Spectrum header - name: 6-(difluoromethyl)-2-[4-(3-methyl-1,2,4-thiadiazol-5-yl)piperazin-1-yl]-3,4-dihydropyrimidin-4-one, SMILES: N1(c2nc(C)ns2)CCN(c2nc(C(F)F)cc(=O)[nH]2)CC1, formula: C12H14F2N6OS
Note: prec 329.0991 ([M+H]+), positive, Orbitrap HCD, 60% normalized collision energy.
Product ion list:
42.0338 | 9 [C2H4N+]
44.0494 | 13 [C2H6N+]
69.0445 | 16 [C3H5N2+]
70.0649 | 9 [C4H8N+]
74.0057 | 32
88.0214 | 7
101.0166 | 44 [C3H5N2S+]
120.0254 | 16
127.0321 | 5 [C5H7N2S+]
140.0618 | 12 [C6H7FN3+]
142.0432 | 49 [C5H8N3S+]
145.0206 | 34 [C5H3F2N2O+]
146.0410 | 6
168.0570 | 7 [C7H7FN3O+]
171.0365 | 10 [C7H5F2N2O+]
186.0473 | 6 [C7H6F2N3O+]
188.0629 | 100 [C7H8F2N3O+]
214.0788 | 56 [C9H10F2N3O+]
215.0739 | 6 [C8H9F2N4O+]
232.0350 | 14
